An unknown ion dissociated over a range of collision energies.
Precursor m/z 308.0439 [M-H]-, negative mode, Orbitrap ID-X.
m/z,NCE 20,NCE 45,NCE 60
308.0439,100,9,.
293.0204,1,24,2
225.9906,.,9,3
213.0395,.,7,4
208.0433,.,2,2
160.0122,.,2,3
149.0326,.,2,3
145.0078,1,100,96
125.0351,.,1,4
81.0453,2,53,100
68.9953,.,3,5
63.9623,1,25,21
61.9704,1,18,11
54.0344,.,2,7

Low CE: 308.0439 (C9H9F3N5O2S-) most intense. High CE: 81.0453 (C4H5N2-) most intense.
Q: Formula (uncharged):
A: C9H10F3N5O2S
Q: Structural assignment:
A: Cn1cc(S(=O)(=O)Nc2cn(C)nc2C(F)(F)F)cn1
Q: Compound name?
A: 1-methyl-N-[1-methyl-3-(trifluoromethyl)-1H-pyrazol-4-yl]-1H-pyrazole-4-sulfonamide
